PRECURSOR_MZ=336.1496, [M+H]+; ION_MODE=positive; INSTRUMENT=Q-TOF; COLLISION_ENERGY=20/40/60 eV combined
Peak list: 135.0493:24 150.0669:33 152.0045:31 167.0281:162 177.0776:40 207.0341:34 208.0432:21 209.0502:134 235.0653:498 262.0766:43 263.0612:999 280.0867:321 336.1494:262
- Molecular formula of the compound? C15H21N5O2S
- Putative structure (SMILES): COc1ccc(-n2cnnc2SC(C)C(=O)NC(C)(C)C)cn1
